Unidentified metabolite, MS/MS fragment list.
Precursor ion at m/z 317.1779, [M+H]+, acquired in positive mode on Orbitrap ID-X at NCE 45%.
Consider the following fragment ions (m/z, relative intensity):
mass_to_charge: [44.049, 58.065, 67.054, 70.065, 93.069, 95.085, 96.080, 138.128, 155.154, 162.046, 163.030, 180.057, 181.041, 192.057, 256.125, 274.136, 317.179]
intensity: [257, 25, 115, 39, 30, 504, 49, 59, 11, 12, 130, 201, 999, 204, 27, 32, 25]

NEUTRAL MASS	316.1699
PRECURSOR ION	C17H22FN4O+
FRAGMENTS	274.136 C15H17FN3O+; 181.041 C11H5N2O+; 44.049 C2H6N+
FORMULA	C17H21FN4O
RDBE	9
GROUPS	amide, tertiary amine, benzene ring, piperidine, pyrrolidine, imidazole, aryl fluoride
SMILES	CN1CCC2(CCCN2C(=O)c2cc(F)cc3[nH]cnc23)CC1
